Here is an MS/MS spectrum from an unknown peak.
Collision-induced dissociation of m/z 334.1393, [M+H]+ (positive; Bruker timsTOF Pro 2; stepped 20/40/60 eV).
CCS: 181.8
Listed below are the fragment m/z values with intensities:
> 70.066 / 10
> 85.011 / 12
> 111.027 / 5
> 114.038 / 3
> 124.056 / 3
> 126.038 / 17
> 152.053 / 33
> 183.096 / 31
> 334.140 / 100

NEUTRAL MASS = 333.1311
PRECURSOR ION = C17H21FN3OS+
FRAGMENTS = 152.053 C8H10NS+; 126.038 C6H8NS+; 70.066 C4H8N+
FORMULA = C17H20FN3OS
RDBE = 9
GROUPS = urea, benzene ring, thiazole, aryl fluoride
SMILES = Cc1nc2c(s1)C(N(C)C(=O)Nc1ccc(F)cc1C)CCC2
